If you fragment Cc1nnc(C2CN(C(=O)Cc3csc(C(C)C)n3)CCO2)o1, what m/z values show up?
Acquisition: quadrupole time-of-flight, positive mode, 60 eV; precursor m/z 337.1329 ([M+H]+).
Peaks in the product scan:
MAJOR, > 30 %:
70.995	86.061 [C4H8NO+]	140.054 [C7H10NS+]
MODERATE, 5–30 %:
70.065 [C4H8N+]	72.044 [C3H6NO+]	72.991	85.040 [C3H5N2O+]	98.006 [C4H4NS+]	128.083 [C5H10N3O+]	141.061 [C7H11NS+]	142.049	152.016 [C7H6NOS+]	153.025	168.049 [C8H10NOS+]
MINOR, ≤ 5 %:
99.056 [C4H7N2O+]	125.030 [C6H7NS+]	170.094 [C7H12N3O2+]
